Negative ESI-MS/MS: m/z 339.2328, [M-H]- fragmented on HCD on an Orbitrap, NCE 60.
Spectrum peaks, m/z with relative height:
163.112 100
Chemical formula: C23H32O2
Translate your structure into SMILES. Cc1cc(Cc2cc(C)cc(C(C)(C)C)c2O)c(O)c(C(C)(C)C)c1
Name: Antioxidant 2246
Source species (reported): Aspergillus fumigatus
